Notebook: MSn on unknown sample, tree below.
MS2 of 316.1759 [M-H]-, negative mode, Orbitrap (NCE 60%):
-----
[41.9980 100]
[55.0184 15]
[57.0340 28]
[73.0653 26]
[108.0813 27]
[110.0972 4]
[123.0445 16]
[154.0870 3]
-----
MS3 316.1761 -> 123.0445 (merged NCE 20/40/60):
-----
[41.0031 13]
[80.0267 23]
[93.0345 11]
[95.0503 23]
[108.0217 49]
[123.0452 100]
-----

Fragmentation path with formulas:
C15H26NO6- -(C8H19NO4)-> C7H7O2-
formula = C15H27NO6
smiles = COCOC(C(C)C(=O)O)C1CCCN1C(=O)OC(C)(C)C
name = Monomethyl auristatin E intermediate-2
